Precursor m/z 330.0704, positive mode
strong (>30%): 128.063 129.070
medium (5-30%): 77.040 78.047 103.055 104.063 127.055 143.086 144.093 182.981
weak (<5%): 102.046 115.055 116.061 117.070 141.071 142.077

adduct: [M+H]+
formula: C14H20BrNO3
diagnostic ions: 77.040 = phenyl
groups: amide; alcohol; methoxy; benzene ring; aryl bromide
smiles: c1(C)c(Br)cccc1CC(CO)CNC(=O)COC
instrument: Bruker timsTOF Pro 2
collision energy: 60 eV
ccs: 164.2
